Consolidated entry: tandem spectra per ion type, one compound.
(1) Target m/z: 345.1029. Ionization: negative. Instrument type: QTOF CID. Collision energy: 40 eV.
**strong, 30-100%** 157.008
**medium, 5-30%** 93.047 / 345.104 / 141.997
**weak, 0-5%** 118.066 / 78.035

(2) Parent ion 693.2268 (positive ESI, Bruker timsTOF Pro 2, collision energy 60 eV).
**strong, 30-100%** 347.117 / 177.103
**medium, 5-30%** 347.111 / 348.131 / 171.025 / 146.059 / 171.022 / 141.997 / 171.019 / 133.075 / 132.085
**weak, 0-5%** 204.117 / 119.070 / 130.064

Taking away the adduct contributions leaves 346.1102 from 345.1029 as [M-H]-; 346.1098 from 693.2268 as [2M+H]+.
- Proposed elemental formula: C16H18N4O3S
- MS2 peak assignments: from the [2M+H]+ precursor, 347.117 C16H19N4O3S+; 177.103 C10H13N2O+; 171.022 C6H7N2O2S+; 146.059 C9H8NO+; 141.997 C5H4NO2S+
- Proposed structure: CN1C(=O)CC(CNS(=O)(=O)c2cccnc2)C1c1cccnc1
